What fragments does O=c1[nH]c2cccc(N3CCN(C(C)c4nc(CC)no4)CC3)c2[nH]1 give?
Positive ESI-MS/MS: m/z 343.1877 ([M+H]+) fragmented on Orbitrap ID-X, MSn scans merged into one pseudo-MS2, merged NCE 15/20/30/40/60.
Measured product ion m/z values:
**INTENSE** 84.0807 [C5H10N+] 245.1398 [C13H17N4O+]
**MODERATE** 56.0495 [C3H6N+] 70.0651 [C4H8N+] 132.0556 [C7H6N3+] 201.0770 [C10H9N4O+] 216.1007
**FAINT** 72.0807 [C4H10N+] 131.0603 134.0474 [C7H6N2O+] 160.0505 [C8H6N3O+] 172.0506 [C9H6N3O+] 173.0585 [C9H7N3O+] 176.0820 [C9H10N3O+] 188.0819 [C10H10N3O+] 202.0976 [C11H12N3O+]
